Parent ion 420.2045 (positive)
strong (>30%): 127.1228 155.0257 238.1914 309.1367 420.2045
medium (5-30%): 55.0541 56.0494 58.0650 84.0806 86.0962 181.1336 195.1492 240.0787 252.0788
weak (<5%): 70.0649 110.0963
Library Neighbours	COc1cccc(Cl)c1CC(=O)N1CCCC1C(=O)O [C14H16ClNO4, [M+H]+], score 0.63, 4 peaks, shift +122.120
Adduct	[M+H]+
Neutral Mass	419.1976
Formula	C22H30ClN3O3
Precursor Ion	C22H31ClN3O3+
Fragments	309.1367 C16H22ClN2O2+; 252.0788 C13H15ClNO2+; 240.0787 C12H15ClNO2+; 238.1914 C13H24N3O+; 155.0257 C8H8ClO+; 127.1228 C7H15N2+; 84.0806 C5H10N+; 58.0650 C3H8N+
Smiles	N1(C2CCN(CC3CC3)C2=O)CCCN(C(=O)Cc2ccc(OC)c(Cl)c2)CC1
Name	3-{4-[2-(3-CHLORO-4-METHOXYPHENYL)ACETYL]-1,4-DIAZEPAN-1-YL}-1-(CYCLOPROPYLMETHYL)PYRROLIDIN-2-ONE
Instrument	Orbitrap ID-X
Collision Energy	merged NCE 20/30/60
